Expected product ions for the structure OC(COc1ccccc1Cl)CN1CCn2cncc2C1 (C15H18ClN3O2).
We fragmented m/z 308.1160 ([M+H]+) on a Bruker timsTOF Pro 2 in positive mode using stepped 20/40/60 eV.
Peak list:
Large: 308.117 [C15H19ClN3O2+] | Medium: 81.045 [C4H5N2+] / 83.060 [C4H7N2+] / 95.061 [C5H7N2+] / 122.072 [C6H8N3+] / 136.087 [C7H10N3+] | Small: 100.076 [C5H10NO+] / 107.061 [C6H7N2+] / 109.076 [C6H9N2+] / 124.087 [C6H10N3+] / 164.119 [C9H14N3+] / 228.079 [C11H15ClNO2+]
CCS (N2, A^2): 173.2
